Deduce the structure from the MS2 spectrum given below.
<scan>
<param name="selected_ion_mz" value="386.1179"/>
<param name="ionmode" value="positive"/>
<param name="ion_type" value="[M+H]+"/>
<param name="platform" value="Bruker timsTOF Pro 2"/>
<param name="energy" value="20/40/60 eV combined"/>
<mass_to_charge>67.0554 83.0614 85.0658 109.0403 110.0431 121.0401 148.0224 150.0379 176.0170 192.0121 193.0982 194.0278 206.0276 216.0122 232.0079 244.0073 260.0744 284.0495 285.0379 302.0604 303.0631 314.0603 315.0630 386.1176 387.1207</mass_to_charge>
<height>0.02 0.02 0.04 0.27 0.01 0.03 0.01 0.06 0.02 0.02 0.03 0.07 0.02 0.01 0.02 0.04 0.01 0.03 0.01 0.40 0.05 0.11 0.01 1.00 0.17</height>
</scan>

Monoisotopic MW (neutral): 385.1096. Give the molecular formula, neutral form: C19H19N3O4S. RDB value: 12. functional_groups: carboxylic acid, amide, benzene ring, thiophene, pyrazole. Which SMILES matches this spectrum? C1CC(n2ncc(C(=O)Nc3ccc4sc(C(=O)O)cc4c3)c2C)CCO1.
